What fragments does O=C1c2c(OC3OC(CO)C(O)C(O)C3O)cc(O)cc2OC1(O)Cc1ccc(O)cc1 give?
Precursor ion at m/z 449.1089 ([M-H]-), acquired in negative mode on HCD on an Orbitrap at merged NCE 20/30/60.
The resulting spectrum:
strong (>30%): 125.024 [C6H5O3-] 259.060 [C14H11O5-] 269.044 [C15H9O5-] 287.054 [C15H11O6-] 449.107 [C21H21O11-]
medium (5-30%): 57.034 [C3H5O-] 83.013 [C4H3O2-] 103.004 [C3H3O4-] 149.024 [C8H5O3-] 151.003 [C7H3O4-] 152.011 [C7H4O4-] 153.019 [C7H5O4-] 173.060 178.998 [C8H3O5-] 179.035 [C9H7O4-] 215.070 [C13H11O3-]
